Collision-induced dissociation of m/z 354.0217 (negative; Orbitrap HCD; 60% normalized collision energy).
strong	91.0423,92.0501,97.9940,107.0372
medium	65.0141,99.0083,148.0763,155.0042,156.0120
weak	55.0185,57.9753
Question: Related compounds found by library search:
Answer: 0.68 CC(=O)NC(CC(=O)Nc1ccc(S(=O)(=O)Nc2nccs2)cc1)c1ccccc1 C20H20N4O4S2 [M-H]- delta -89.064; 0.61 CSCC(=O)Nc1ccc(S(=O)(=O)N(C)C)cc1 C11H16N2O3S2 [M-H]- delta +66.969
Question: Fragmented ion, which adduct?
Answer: [M-H]-
Question: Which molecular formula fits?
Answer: C13H13N3O5S2
Question: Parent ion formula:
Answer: C13H12N3O5S2-
Question: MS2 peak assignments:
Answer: 156.0120 C6H6NO2S-; 155.0042 C6H5NO2S-; 148.0763 C9H10NO-; 99.0083 C4H3O3-; 97.9940 C3H2N2S-; 92.0501 C6H6N-; 91.0423 C6H5N-; 55.0185 C3H3O-
Question: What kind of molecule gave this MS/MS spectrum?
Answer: Benzenesulfonamides
Question: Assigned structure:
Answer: O=C(O)CCC(=O)Nc1ccc(S(=O)(=O)Nc2nccs2)cc1
Question: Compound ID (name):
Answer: succinylsulfathiazole
